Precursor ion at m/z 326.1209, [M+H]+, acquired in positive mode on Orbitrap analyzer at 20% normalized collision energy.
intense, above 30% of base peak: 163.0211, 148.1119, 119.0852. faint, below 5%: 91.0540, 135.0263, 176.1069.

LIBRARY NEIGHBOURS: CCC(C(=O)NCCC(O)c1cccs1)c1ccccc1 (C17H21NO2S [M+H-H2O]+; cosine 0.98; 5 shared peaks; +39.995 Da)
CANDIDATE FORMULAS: C19H19NO2S (-0.1 ppm), C10H21FN5O2PS (-0.4 ppm), C11H15N7O5 (+0.5 ppm), C17H13F2N5 (-0.9 ppm), C14H19F4NOS (+3.9 ppm); 25 CHNOPSFCl formulas within 5 ppm
FORMULA: C19H19NO2S
PRECURSOR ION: C19H20NO2S+
RDBE: 11
GROUPS: amide; benzene ring; furan; thiophene
SMILES: CCC(C(=O)NCc1cc(-c2ccoc2)cs1)c1ccccc1
